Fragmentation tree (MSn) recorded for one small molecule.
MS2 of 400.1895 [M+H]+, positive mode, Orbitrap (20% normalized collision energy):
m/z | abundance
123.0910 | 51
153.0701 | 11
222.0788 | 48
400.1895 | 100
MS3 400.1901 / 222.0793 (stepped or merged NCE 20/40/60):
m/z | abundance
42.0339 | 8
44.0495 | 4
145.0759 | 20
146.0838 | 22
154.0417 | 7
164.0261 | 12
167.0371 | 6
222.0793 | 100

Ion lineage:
C21H27ClN5O+, minus C10H14N2O gives C11H13ClN3+
Best-fit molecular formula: C21H26ClN5O. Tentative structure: Cc1nn(-c2ccc(Cl)cc2)c(NC(=O)C(C)Cc2c(C)nn(C)c2C)c1C.
